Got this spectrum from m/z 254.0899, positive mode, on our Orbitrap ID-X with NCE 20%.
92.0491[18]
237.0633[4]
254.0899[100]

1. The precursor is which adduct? [M+H]+
2. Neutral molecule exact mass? 253.0827
3. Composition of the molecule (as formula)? C12H10F3N3
4. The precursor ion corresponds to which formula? C12H11F3N3+
5. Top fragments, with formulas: 237.0633 C12H8F3N2+; 92.0491 C6H6N+
6. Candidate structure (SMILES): FC(F)(F)c1ccnc(NCc2cccnc2)c1
7. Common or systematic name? N-[(pyridin-3-yl)methyl]-4-(trifluoromethyl)pyridin-2-amine
